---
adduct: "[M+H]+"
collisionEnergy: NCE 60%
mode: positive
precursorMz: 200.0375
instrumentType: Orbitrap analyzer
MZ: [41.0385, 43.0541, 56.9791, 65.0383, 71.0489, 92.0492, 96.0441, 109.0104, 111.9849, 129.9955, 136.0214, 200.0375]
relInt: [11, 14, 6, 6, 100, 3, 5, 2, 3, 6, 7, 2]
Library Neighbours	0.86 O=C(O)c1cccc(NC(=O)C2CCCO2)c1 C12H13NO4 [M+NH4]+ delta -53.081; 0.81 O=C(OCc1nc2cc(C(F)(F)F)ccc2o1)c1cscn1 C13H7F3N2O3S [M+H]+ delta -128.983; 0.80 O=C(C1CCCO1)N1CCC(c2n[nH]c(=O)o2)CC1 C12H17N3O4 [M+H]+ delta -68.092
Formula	C8H9NO3S
Fragments	71.0489 C4H7O+, 43.0541 C3H7+, 41.0385 C3H5+
Smiles	O=C(O)c1csc(C2CCCO2)n1
